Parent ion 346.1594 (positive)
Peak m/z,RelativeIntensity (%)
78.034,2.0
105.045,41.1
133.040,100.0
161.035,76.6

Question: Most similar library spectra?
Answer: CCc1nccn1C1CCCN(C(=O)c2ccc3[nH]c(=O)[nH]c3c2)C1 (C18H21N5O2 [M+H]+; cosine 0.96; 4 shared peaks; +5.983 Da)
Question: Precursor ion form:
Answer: [M+H]+
Question: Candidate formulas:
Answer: C16H17F2N7 (+2.2 ppm), C18H23N3O2S (+3.0 ppm), C13H21F2N7S (-7.5 ppm), C12H28NO8P (-9.1 ppm); 58 CHNOPSFCl formulas within 10 ppm
Question: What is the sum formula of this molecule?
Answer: C18H23N3O2S
Question: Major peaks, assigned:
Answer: 161.035 C8H5N2O2+; 133.040 C7H5N2O+; 105.045 C6H5N2+
Question: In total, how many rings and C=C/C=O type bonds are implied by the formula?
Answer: 9
Question: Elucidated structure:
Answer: O=C(c1ccc2c(c1)[nH]c(=O)n2C1CCCC1)N1CCCSCC1
Question: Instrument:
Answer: Bruker timsTOF Pro 2
Question: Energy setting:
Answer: 60 eV
Question: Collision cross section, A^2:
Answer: 189.2
